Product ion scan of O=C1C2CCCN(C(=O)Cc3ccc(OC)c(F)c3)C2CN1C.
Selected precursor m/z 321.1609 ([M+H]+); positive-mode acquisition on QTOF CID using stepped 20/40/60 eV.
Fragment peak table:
139.0563 : 100
155.1188 : 94
321.1611 : 82
138.0922 : 8
105.0346 : 6
96.0398 : 6
77.0397 : 5
126.0922 : 5
124.0768 : 4
96.0816 : 4
109.0457 : 2
124.0326 : 2
Collision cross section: 178.5
